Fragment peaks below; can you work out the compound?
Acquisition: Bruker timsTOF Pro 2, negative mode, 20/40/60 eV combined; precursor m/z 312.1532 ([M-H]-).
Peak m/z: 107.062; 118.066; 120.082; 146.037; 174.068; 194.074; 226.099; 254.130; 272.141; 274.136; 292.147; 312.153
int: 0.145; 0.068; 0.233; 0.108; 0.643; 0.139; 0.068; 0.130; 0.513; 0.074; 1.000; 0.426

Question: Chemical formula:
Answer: C15H21F2N3O2
Question: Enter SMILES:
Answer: C1CCCCC1(O)C(F)(F)CNC(=O)c1n[nH]c2c1CCC2
